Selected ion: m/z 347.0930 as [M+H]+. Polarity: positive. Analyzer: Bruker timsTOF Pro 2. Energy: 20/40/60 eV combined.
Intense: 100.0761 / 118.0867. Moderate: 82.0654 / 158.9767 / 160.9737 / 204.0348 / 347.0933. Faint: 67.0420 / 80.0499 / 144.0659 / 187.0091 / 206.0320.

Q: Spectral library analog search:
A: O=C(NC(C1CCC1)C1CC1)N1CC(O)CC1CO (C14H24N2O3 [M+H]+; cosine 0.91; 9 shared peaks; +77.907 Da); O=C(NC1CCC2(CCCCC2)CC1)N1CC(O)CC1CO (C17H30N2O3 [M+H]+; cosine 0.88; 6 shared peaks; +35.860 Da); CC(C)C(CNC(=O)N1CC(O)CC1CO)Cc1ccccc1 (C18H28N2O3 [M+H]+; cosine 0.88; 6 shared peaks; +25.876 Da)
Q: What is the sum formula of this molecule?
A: C15H20Cl2N2O3
Q: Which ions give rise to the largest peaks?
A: 118.0867 C5H12NO2+; 100.0761 C5H10NO+; 82.0654 C5H8N+
Q: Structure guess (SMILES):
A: CC(CNC(=O)N1CC(O)CC1CO)c1c(Cl)cccc1Cl
